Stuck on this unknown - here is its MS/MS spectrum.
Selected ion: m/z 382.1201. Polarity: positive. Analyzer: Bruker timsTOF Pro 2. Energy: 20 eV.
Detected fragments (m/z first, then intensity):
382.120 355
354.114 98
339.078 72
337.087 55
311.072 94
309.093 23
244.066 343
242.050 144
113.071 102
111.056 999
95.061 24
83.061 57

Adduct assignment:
[M+H]+
Neutral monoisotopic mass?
381.1123
Best-matching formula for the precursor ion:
C17H22Cl2N5O+
Can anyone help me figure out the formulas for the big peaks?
339.078 C15H17Cl2N4O+; 244.066 C12H16Cl2N+; 242.050 C12H14Cl2N+
What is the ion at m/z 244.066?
C12H16Cl2N+
What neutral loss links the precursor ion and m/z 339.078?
C2H5N
Assigned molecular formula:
C17H21Cl2N5O
RDBE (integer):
9
Which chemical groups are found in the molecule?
amide; primary amine; benzene ring; piperidine; aryl chloride
Structure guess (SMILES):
c1cc(Cl)cc(CC2CCN(C(=O)c3cn(CCN)nn3)CC2)c1Cl
